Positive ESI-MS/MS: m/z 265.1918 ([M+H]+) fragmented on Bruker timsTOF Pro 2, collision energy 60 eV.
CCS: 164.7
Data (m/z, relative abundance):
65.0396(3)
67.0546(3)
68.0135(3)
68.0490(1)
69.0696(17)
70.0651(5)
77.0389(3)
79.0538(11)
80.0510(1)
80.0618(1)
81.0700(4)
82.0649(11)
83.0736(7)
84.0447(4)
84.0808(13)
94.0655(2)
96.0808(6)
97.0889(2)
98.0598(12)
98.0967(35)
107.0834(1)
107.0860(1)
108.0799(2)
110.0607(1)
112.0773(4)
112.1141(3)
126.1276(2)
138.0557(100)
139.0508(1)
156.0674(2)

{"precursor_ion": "C15H25N2O2+", "fragments": "138.0557 C7H8NO2+, 98.0967 C6H12N+, 69.0696 C5H9+", "formula": "C15H24N2O2", "groups": "amide", "smiles": "CCC1CCCN(C(=O)c2cc(C(C)C)on2)CC1", "name": "4-ethyl-1-[5-(propan-2-yl)-1,2-oxazole-3-carbonyl]azepane"}
